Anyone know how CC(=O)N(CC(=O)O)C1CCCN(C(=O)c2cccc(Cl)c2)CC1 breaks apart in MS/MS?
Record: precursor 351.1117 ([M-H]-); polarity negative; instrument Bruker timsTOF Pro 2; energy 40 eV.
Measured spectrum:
over 30%: m/z 72.046 [C3H6NO-],265.112 [C14H18ClN2O-],309.101 [C15H18ClN2O3-]
5 to 30%: m/z 111.001 [C6H4Cl-],144.045 [C9H6NO-],236.079,236.084 [C13H15ClNO-]
up to 5%: m/z 98.026 [C4H4NO2-],146.060 [C9H8NO-],149.106,154.009 [C7H5ClNO-],195.111,198.091
Collision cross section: 182.4
